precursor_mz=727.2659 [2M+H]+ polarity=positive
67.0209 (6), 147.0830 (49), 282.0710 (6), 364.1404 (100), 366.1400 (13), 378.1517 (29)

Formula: C17H16F3N5O
Rdbe: 11
Instrument: Bruker timsTOF Pro 2
Collision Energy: 20/40 eV combined
